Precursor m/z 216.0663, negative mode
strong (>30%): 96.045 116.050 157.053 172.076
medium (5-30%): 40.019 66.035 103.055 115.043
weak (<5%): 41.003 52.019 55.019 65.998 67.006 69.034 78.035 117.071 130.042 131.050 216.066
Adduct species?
[M-H]-
Anyone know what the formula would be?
C12H11NO3
Which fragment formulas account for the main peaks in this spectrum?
172.076 C11H10NO-; 157.053 C10H7NO-; 116.050 C8H6N-
2D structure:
CCc1onc(-c2ccccc2)c1C(=O)O
MS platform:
Orbitrap ID-X, MSn scans merged into one pseudo-MS2
Energy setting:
NCE 15/20/40/60 merged
